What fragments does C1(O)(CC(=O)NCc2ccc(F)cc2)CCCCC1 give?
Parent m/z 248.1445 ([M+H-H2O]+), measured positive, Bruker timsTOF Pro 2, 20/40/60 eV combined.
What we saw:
+++, above 30% of base peak | 109.0455
++, 5-30% | 83.0301, 97.1018, 248.1452
